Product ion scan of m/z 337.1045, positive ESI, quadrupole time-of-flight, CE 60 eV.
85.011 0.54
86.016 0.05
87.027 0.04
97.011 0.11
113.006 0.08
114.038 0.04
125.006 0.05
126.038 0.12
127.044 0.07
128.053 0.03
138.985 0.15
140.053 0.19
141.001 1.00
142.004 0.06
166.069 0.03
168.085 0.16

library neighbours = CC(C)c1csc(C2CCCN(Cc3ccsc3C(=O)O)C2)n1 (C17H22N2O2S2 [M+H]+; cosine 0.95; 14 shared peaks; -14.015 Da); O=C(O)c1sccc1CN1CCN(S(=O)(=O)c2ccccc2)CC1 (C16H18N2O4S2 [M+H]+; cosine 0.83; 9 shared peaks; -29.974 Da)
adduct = [M+H]+
candidate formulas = C10H17ClF4N4O2 (-1.2 ppm), C16H20N2O2S2 (+1.8 ppm), C8H16F4N6O2S (-5.8 ppm); 91 CHNOPSFCl formulas within 10 ppm
formula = C16H20N2O2S2
fragments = 168.085 C9H14NS+, 141.001 C6H5O2S+, 140.053 C7H10NS+, 138.985 C6H3O2S+, 126.038 C6H8NS+, 113.006 C5H5OS+, 97.011 C5H5S+, 85.011 C4H5S+
smiles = Cc1nc(C2CCCN(Cc3ccsc3C(=O)O)C2)sc1C
name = 3-{[3-(4,5-dimethyl-1,3-thiazol-2-yl)piperidin-1-yl]methyl}thiophene-2-carboxylic acid
